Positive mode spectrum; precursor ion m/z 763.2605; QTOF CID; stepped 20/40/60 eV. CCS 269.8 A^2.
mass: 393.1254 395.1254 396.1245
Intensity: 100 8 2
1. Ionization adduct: [2M+Na]+
2. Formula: C20H22N2O3S
